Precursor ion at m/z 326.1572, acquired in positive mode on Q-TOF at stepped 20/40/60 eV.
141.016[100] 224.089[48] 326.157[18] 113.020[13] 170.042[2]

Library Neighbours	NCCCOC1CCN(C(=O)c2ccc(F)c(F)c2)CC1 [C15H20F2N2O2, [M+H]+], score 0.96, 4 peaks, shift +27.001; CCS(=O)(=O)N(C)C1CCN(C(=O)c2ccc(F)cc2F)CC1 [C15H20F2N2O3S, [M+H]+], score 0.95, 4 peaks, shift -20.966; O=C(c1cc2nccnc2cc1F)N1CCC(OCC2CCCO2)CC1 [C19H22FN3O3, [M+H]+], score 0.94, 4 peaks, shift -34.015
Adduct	[M+H]+
Candidate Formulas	C20H23NOS (-0.3 ppm), C14H22F3NO4 (-0.5 ppm), C10H21F2N7OS (+0.9 ppm), C17H21F2NO3 (+3.0 ppm), C16H23NO6 (-8.0 ppm); 31 CHNOPSFCl formulas within 10 ppm
Formula	C17H21F2NO3
Precursor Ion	C17H22F2NO3+
Smiles	O=C(c1ccc(F)cc1F)N1CCC(OCC2CCOC2)CC1
